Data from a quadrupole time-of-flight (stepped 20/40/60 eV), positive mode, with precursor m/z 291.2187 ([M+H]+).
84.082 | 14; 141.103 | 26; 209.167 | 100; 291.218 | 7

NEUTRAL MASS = 290.2107
FORMULA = C16H26N4O
FRAGMENTS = 209.167 C12H21N2O+, 141.103 C7H13N2O+, 84.082 C5H10N+
SMILES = Cc1nccn1CC1CCCN1C(=O)N(C)C1CCCC1
